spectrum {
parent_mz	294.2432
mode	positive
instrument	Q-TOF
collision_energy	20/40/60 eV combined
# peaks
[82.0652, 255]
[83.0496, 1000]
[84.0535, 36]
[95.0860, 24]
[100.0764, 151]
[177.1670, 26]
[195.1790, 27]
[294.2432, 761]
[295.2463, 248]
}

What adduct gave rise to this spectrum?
[M+H-H2O]+
State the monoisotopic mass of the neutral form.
311.2460
What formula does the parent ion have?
C18H32NO2+
Identify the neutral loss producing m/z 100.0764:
C13H22O
What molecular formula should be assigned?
C18H33NO3
Predicted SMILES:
CCC(C)(C)C1CCC(CC(=O)NCC2(O)CCOC2)CC1
